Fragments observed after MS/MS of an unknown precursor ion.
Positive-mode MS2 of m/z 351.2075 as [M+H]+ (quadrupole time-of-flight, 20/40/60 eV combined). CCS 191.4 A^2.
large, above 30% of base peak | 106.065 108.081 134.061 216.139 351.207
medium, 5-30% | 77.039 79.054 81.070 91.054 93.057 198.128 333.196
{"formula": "C22H26N2O2", "smiles": "CN(C(=O)C1CCC(C(=O)N(C)c2ccccc2)CC1)c1ccccc1", "name": "N1,N4-dimethyl-N1,N4-diphenylcyclohexane-1,4-dicarboxamide"}
